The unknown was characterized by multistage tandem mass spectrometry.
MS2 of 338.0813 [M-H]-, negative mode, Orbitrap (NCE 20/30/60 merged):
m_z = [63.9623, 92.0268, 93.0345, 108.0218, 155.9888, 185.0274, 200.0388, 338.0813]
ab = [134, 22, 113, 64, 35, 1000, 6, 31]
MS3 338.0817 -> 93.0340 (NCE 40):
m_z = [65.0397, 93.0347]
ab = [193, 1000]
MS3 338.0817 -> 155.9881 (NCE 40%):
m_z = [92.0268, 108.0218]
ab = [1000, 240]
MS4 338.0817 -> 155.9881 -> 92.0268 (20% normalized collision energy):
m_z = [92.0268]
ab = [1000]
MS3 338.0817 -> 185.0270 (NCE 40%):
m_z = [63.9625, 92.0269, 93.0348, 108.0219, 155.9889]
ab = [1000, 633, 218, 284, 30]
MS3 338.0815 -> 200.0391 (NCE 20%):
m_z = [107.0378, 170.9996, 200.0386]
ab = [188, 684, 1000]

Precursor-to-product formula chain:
C14H16N3O5S- -(C8H11N3O4S)-> C6H5O-
C14H16N3O5S- -(C10H14O3)-> C4H2N3O2S-
C14H16N3O5S- -(C6H7N3O2)-> C8H9O3S-
C14H16N3O5S- -(C6H6N2O2)-> C8H10NO3S-
- So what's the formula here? C14H17N3O5S
- Identify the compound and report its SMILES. CCOc1ccc(S(=O)(=O)NC(C(=O)O)c2cnn(C)c2)cc1
